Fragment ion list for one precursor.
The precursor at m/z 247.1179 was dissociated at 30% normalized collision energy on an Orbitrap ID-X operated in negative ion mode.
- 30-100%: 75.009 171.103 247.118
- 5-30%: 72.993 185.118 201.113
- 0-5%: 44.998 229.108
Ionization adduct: [M-H]-. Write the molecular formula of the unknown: C11H20O6. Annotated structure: O=C(O)CCCCCCCC(O)C(O)C(=O)O.
